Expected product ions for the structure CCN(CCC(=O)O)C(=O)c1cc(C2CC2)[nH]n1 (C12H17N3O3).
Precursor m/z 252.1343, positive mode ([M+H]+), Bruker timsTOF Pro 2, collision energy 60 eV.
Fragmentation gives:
ions:
  - mz: 77.040
    abundance: 100
  - mz: 135.056
    abundance: 55
  - mz: 80.050
    abundance: 7
  - mz: 79.055
    abundance: 3
Ion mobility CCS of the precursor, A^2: 157.2
